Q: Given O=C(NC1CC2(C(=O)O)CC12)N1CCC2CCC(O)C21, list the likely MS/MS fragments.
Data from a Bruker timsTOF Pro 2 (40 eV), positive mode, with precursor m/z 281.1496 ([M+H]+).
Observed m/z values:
strong (>30%): 126.092 110.097 154.086 281.150 93.070 153.102 136.076 91.054 109.065
medium (5-30%): 81.070 108.080 111.044 77.038 107.049 83.049 82.065
